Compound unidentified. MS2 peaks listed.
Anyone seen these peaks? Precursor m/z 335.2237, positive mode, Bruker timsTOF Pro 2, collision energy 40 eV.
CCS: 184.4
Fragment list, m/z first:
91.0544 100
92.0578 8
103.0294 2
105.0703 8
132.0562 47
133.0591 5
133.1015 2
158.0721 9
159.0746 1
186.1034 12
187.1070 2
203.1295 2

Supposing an [M+H]+ ion, M works out to 335.2237 - 1.0073 = 334.2164 Da.
Neutral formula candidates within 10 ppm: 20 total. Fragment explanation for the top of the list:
C18H27FN4O -1.4 ppm, 92%
C21H26N4 +2.0 ppm, 92%
C18H30N4S -8.1 ppm, 92%
Tie-break: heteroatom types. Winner C21H26N4 (+2.0 ppm, RDBE 11); runner-up C18H30N4S needs more element kinds.
Diagnostic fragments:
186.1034 C11H12N3+, loss of C10H15N
158.0721 C9H8N3+, loss of C12H19N
132.0562 C7H6N3+, loss of C14H21N
105.0703 C8H9+, loss of C13H18N4
91.0544 C7H7+, loss of C14H20N4; benzyl/tropylium
Substructure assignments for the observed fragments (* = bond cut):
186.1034 *C1CCN(c2ccc(C#N)cn2)CC1
105.0703 *C(C)c1ccccc1
91.0544 *C(*)c1ccccc1
The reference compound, CC(NC1CCN(c2ccc(C#N)cn2)CC1)C(C)c1ccccc1, has the formula C21H26N4.
